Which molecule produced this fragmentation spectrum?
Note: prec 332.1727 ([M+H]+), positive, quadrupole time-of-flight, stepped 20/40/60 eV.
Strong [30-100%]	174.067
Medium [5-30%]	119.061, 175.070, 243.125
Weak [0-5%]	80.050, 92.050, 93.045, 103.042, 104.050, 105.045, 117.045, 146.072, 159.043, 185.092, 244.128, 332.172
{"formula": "C16H21N5O3", "smiles": "CN(C)C(=O)OC1CCN(C(=O)c2cnn(C)c2-n2cccc2)C1"}
